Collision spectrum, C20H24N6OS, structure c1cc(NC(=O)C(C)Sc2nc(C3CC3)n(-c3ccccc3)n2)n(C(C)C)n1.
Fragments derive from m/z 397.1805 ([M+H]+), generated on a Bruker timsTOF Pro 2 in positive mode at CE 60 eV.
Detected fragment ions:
84.0565, 0.22 / 91.0549, 0.11 / 92.0501, 0.09 / 93.0455, 0.10
109.0114, 0.09 / 110.0722, 1.00 / 117.0580, 0.09 / 118.0609, 0.15
119.0627, 0.09 / 120.0569, 0.14 / 135.0182, 0.16 / 138.0668, 0.11
162.0318, 0.11 / 177.0491, 0.12 / 186.1033, 0.41 / 210.1035, 0.40
216.0597, 0.10 / 218.0753, 0.20 / 229.0677, 0.09 / 244.0913, 0.96
CCS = 199.0
